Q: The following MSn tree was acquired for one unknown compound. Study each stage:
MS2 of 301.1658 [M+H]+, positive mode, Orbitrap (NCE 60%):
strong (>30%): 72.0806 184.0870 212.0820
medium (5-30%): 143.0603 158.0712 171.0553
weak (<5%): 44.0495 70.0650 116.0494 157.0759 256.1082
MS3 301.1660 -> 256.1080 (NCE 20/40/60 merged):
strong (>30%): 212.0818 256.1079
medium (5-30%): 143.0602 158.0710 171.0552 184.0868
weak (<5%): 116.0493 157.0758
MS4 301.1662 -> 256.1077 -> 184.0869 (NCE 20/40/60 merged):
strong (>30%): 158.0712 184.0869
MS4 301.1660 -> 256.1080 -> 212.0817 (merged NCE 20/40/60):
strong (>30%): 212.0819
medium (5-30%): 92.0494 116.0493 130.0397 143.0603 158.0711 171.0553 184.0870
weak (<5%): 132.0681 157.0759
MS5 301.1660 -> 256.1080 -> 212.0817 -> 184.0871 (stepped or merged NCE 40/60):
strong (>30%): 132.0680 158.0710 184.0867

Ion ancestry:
C16H21N4O2+ -(C2H7N)-> C14H14N3O2+ -(C3H4O2)-> C11H10N3+
C16H21N4O2+ -(C2H7N)-> C14H14N3O2+ -(C2H4O)-> C12H10N3O+ -(CO)-> C11H10N3+
Q: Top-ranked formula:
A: C16H20N4O2
Q: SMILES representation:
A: c12ccccc1n(C)c1c(C(=O)OCCN(C)C)c(C)nn21
Q: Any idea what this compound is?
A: 2-(dimethylamino)ethyl 2,4-dimethyl-4H-pyrazolo[1,5-a]benzimidazole-3-carboxylate
